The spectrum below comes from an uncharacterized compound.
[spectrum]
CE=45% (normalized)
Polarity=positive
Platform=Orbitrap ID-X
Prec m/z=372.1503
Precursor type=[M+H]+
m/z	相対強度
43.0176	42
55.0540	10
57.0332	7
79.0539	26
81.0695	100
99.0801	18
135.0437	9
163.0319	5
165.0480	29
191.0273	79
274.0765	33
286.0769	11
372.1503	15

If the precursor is [M+H]+, then M = 372.1503 - 1.0073 = 371.1430 Da.
Candidates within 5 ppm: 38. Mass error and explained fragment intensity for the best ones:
C16H26N3O3PS -0.6 ppm, 100%
C15H22FN5O3S +0.8 ppm, 100%
C17H26ClN3O2S -1.1 ppm, 100%
C18H21N5O2S +3.8 ppm, 100%
Rather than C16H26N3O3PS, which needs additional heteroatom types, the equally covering C18H21N5O2S is selected (+3.8 ppm, RDBE 11).
Peak-by-peak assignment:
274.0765 C12H12N5OS+, loss of C6H10O
191.0273 C9H7N2OS+, loss of C9H15N3O
165.0480 C8H9N2S+, loss of C10H13N3O2
81.0695 C6H9+, loss of C12H13N5O2S
43.0176 C2H3O+, loss of C16H19N5OS
Substructure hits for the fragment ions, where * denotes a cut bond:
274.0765 *n1cc(NC(=O)c2sc(-n3cccc3)nc2C)cn1
191.0273 *C(=O)c1sc(-n2cccc2)nc1C
165.0480 *c1sc(-n2cccc2)nc1C
Final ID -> Cc1nc(-n2cccc2)sc1C(=O)Nc1cnn(CC2CCCCO2)c1 | C18H21N5O2S
